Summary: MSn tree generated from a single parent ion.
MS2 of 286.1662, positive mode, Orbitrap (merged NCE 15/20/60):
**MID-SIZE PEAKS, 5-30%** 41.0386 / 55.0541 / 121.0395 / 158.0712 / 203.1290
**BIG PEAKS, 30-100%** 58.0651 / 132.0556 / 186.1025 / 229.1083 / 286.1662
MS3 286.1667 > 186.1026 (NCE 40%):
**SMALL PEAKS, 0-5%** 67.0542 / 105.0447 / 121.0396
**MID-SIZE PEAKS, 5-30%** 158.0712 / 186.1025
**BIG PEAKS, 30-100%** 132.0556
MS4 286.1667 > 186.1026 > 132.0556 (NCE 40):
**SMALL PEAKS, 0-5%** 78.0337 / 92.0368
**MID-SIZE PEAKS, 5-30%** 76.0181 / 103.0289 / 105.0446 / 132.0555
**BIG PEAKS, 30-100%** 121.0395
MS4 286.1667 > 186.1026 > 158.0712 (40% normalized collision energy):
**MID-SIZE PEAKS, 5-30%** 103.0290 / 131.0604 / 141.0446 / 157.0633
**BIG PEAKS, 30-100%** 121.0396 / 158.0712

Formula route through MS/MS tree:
C15H20N5O+ -(C4H8N2O)-> C11H12N3+ -(C4H6)-> C7H6N3+
C15H20N5O+ -(C4H8N2O)-> C11H12N3+ -(C2H4)-> C9H8N3+
Q: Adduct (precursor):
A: [M+H]+
Q: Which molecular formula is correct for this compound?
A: C15H19N5O
Q: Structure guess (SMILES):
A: c1nc(N2CCC(NC(=O)NC3CC3)CC2)ccc1C#N
